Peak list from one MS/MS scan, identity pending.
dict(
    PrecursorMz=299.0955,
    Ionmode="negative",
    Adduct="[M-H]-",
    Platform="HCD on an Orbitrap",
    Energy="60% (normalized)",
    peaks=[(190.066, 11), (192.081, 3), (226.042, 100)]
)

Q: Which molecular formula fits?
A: C17H17ClN2O
Q: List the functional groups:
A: aniline nitrogen; benzene ring; aryl chloride
Q: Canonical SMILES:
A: CCN=C1Nc2ccc(Cl)cc2C(C)(c2ccccc2)O1
